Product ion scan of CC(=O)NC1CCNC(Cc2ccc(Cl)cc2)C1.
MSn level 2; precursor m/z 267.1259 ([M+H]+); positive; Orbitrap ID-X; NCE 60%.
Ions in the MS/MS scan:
m=44.049 i=9
m=55.054 i=23
m=56.049 i=3
m=60.044 i=7
m=125.015 i=100
m=128.062 i=6
m=130.065 i=4
m=131.073 i=4
m=139.031 i=5
m=149.015 i=3
m=154.041 i=7
m=155.060 i=3
m=163.031 i=10
m=166.041 i=6
m=180.057 i=11
m=208.089 i=10
